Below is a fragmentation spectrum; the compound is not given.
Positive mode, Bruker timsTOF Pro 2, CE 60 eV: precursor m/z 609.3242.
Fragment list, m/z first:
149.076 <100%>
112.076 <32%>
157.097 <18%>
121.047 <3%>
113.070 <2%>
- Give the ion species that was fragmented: [2M+H]+
- What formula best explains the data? C17H21FN2O2
- Report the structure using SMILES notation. CN1C(=O)CCCC1C(=O)NC1CCCc2cc(F)ccc21
